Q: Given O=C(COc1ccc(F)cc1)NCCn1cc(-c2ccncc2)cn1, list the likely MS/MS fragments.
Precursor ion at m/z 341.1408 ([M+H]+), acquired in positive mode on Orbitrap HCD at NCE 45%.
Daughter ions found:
85.052 2
145.063 3
146.071 100
158.071 24
171.079 7
172.087 5
187.098 3
196.077 3
341.140 4
